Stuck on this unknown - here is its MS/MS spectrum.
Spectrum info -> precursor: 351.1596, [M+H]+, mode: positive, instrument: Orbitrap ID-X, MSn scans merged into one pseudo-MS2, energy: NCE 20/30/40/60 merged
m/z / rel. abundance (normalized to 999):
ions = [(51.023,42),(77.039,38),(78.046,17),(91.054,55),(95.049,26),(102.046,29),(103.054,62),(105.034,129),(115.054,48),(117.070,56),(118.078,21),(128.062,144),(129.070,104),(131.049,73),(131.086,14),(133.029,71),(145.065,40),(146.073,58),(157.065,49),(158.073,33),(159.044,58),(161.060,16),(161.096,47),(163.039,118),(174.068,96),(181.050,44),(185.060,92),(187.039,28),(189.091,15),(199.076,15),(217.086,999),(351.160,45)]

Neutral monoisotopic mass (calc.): 350.1518. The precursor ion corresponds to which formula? C22H23O4+. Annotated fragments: 217.086 C13H13O3+; 185.060 C12H9O2+; 174.068 C11H10O2+; 133.029 C8H5O2+; 131.049 C9H7O+; 129.070 C10H9+; 128.062 C10H8+; 105.034 C7H5O+. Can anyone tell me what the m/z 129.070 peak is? C10H9+. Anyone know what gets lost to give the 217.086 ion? C9H10O. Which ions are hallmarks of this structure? 105.034 = benzoyl. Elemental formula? C22H22O4. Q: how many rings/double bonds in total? 12. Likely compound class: Organoheterocyclic compounds > Benzopyrans > 1-benzopyrans. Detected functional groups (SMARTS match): ketone; methoxy; benzene ring. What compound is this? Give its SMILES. COc1ccc(C=CC(=O)c2ccc(OC)c3c2OC(C)(C)C=C3)cc1. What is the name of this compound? Millepachine.
